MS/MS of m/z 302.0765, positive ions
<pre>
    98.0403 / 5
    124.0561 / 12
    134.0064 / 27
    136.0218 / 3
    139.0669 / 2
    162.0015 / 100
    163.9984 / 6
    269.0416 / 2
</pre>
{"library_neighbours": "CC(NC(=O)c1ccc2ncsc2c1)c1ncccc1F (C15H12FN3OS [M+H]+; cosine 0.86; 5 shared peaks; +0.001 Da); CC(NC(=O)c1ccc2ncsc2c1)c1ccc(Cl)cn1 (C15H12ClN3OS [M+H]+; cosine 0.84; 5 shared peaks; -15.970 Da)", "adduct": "[M+H]+", "formula": "C15H12FN3OS", "fragments": "162.0015 C8H4NOS+; 134.0064 C7H4NS+; 124.0561 C7H7FN+", "groups": "amide, benzene ring, pyridine, thiazole, aryl fluoride", "smiles": "CC(NC(=O)c1ccc2ncsc2c1)c1cncc(F)c1", "instrument": "Bruker timsTOF Pro 2", "collision_energy": "40 eV", "ccs": "175.9"}
